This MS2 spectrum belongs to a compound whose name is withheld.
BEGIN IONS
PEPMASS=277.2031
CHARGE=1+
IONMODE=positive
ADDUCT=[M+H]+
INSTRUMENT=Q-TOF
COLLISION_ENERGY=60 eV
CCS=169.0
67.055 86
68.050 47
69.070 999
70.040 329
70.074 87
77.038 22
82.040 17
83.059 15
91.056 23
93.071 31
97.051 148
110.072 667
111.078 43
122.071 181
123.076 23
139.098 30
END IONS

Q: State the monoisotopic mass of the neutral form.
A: 276.1950
Q: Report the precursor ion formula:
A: C15H25N4O+
Q: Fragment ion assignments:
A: 122.071 C6H8N3+; 110.072 C5H8N3+; 97.051 C3H5N4+; 93.071 C7H9+; 70.040 C2H4N3+; 69.070 C5H9+; 68.050 C4H6N+; 67.055 C5H7+
Q: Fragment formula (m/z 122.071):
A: C6H8N3+
Q: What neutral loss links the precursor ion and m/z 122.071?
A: C9H17NO
Q: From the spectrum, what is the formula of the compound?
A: C15H24N4O
Q: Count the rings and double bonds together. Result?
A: 6
Q: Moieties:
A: amide
Q: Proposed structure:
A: CC(C)CC1(C(=O)NCc2nncn2C2CC2)CCC1
Q: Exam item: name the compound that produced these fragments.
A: N-[(4-cyclopropyl-4H-1,2,4-triazol-3-yl)methyl]-1-(2-methylpropyl)cyclobutane-1-carboxamide
